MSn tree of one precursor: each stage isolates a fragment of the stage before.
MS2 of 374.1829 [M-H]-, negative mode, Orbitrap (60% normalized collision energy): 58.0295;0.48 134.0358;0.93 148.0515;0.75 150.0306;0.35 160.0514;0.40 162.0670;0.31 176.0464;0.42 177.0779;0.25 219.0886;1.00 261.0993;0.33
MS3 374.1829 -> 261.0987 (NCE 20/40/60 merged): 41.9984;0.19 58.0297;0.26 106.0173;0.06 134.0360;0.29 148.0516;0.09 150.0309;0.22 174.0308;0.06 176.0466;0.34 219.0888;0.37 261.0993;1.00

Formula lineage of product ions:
C18H24N5O4- -(C6H11NO)-> C12H13N4O3-
Question: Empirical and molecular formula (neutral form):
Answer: C18H25N5O4
Question: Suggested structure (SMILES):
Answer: COc1ccc(NC(=O)C2CCNC(=O)C2)c(N2CCN(C(C)=O)CC2)n1
